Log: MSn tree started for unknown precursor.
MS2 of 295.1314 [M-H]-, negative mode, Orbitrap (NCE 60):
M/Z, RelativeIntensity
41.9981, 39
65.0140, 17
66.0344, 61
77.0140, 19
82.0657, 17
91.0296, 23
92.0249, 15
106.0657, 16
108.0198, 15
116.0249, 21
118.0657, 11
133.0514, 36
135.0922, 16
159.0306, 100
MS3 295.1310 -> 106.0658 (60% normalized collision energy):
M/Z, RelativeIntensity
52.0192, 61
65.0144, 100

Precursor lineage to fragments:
C15H15N6O- -(C8H7N5O)-> C7H8N-
Formula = C15H16N6O
Smiles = Cn1nc2c(c1C(=O)Nc1ccc3ncnn3c1)CCCC2
